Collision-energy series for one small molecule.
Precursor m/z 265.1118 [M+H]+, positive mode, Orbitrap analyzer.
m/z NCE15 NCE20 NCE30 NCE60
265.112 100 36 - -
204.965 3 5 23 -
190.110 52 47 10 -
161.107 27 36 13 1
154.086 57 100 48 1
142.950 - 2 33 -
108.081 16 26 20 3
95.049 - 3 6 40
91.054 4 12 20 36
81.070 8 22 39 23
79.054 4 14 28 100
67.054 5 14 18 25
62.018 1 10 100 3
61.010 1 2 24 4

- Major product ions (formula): 108.081 C7H10N+; 62.018 C2H6S+; 61.010 C2H5S+
- Neutral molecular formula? C12H16N4OS
- Enter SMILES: CSCc1cn(Cc2noc3c2CCCC3)nn1
